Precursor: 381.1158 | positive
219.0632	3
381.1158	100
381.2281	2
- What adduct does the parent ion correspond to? [M+Na]+
- Formula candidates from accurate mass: C12H27ClN4O2S2 (+0.5 ppm), C16H22O9 (+0.6 ppm), C14H22ClF3N2O3 (-1.5 ppm), C13H14F4N8 (-3.3 ppm); 45 CHNOPSFCl formulas within 5 ppm
- What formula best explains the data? C16H22O9
- Annotated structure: COc1c(CCC(=O)O)cccc1OC1OC(CO)C(O)C(O)C1O
- Instrument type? Orbitrap ID-X
- CE: NCE 20%
